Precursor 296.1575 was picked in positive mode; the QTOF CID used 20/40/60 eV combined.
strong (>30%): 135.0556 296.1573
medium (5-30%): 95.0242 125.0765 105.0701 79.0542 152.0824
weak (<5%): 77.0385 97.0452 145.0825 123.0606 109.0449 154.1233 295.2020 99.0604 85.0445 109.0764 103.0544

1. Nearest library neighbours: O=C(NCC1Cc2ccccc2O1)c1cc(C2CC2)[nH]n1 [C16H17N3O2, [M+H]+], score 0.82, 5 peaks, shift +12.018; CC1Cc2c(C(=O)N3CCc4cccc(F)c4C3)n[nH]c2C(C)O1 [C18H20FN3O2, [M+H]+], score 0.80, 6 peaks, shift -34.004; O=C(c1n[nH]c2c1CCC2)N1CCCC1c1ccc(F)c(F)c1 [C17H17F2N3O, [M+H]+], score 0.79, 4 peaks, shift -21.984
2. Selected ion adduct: [M+H-CH3OH]+
3. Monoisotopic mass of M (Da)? 327.1758
4. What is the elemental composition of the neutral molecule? C16H23F2N3O2
5. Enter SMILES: COC1(CNC(=O)c2cnn(C3CC3)c2)CCC(C(F)F)CC1
